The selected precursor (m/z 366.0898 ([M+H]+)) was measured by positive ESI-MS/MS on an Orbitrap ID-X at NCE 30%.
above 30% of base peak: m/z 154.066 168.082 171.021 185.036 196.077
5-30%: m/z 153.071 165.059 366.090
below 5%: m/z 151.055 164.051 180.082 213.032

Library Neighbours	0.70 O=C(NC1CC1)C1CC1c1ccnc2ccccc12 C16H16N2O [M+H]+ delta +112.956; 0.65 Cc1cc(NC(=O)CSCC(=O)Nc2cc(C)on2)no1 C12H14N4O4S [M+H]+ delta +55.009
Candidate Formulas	C18H17ClFNO4 (-1.3 ppm), C13H17ClF5NO3 (+2.2 ppm), C12H17F5NO4P (+2.7 ppm), C19H12F5NO (-3.8 ppm), C11H14ClF6N5 (-4.6 ppm); 64 CHNOPSFCl formulas within 5 ppm
Formula	C18H17ClFNO4
Smiles	COc1ccc(N2Cc3cc(Cl)cc(OC)c3OC(C)C2=O)cc1F
